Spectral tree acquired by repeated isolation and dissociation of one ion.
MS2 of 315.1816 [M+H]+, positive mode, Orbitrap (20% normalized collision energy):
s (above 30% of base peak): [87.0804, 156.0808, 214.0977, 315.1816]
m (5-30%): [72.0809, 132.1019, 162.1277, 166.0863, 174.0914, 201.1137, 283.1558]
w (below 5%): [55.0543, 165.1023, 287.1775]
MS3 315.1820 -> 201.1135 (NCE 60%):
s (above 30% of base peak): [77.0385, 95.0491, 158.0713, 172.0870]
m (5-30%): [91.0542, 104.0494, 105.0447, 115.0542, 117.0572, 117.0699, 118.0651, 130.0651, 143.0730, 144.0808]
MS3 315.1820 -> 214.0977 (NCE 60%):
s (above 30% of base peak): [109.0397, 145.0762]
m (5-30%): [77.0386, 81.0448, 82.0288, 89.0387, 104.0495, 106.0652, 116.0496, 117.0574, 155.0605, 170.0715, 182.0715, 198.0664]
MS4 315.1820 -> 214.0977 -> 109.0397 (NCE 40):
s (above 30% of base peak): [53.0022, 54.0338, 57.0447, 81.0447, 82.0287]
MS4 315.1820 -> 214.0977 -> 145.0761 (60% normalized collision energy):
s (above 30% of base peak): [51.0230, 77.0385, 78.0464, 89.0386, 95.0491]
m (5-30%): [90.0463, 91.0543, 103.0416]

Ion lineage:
C17H23N4O2+ -(C6H10O2)-> C11H13N4+
Assigned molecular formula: C17H22N4O2
Best-matching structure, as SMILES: COCC(C)(C)C(=O)N1CCc2c(nnn2-c2ccccc2)C1
